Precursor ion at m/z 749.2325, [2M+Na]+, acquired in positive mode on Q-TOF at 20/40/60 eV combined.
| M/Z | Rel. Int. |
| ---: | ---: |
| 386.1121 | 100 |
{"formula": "C20H17N3O4", "fragments": "386.1121 C20H17N3NaO4+", "rdbe": "14"}
